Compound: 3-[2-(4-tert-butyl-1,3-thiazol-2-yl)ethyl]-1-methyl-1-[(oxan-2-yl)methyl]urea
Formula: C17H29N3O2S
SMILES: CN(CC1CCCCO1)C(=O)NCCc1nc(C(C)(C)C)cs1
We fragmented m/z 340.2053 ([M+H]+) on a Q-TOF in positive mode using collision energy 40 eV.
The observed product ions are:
big peaks (30-100%) | 168.0850 [C9H14NS+] 211.0909 [C10H15N2OS+]
mid-size peaks (5-30%) | 130.1231 [C7H16NO+] 213.0879
small peaks (0-5%) | 81.0698 [C6H9+] 97.0649 [C6H9O+] 153.0613 [C8H11NS+] 155.0769 [C8H13NS+] 170.0813
Ion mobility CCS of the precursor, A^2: 184.0
